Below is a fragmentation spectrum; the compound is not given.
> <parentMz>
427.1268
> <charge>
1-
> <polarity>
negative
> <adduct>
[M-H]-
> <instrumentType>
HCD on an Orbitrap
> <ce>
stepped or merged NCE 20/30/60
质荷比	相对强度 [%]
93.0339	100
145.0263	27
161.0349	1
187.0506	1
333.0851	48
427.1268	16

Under [M-H]-, neutral M equals 427.1268 + 1.0073 = 428.1341 Da.
Elemental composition C23H19F3N2O3 (-1.6 ppm, RDBE 14), picked from 119 formulas within 5 ppm.
Fragments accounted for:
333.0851 C17H12F3N2O2-, loss of C6H6O
145.0263 C7H4F3-, loss of C16H14N2O3
93.0339 C6H5O-, loss of C17H13F3N2O2
It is N-(2-phenoxyethyl)-2-{[2-(trifluoromethyl)benzoyl]amino}benzamide, C23H19F3N2O3; SMILES string O=C(NCCOc1ccccc1)c1ccccc1NC(=O)c1ccccc1C(F)(F)F.
